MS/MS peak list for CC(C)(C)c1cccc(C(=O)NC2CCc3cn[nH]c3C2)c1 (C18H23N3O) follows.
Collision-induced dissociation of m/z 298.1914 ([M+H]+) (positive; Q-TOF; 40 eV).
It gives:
121.0766	100	C7H9N2+
94.0657	8	C6H8N+
161.0967	5	C11H13O+
